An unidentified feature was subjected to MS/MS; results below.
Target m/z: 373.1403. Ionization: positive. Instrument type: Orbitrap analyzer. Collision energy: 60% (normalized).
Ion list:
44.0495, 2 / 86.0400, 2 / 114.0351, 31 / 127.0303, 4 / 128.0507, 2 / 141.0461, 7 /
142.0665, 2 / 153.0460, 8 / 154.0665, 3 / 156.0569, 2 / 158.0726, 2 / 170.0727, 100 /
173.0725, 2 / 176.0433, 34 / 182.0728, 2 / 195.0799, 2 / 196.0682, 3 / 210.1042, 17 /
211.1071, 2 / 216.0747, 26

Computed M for [M+H]+: 373.1403 - 1.0073 = 372.1330
Elemental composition C15H16F4N6O (+2.3 ppm, RDBE 9), picked from 55 formulas within 5 ppm.
Sub-formulas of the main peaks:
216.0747 C9H9F3N3+, loss of C6H8FN3O
210.1042 C10H13FN3O+, loss of C5H4F3N3
176.0433 C6H5F3N3+, loss of C9H12FN3O
170.0727 C7H9FN3O+, loss of C8H8F3N3
153.0460 C7H6FN2O+, loss of C8H11F3N4
Substructures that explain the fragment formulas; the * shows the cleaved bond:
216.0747 *CC1CN(c2cc(C(F)(F)F)ncn2)C1
210.1042 *CC(C*)CN(C)c1nc(C)c(F)c(=O)[nH]1
170.0727 *CN(C)c1nc(C)c(F)c(=O)[nH]1
These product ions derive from Cc1nc(N(C)CC2CN(c3cc(C(F)(F)F)ncn3)C2)[nH]c(=O)c1F, molecular formula C15H16F4N6O.
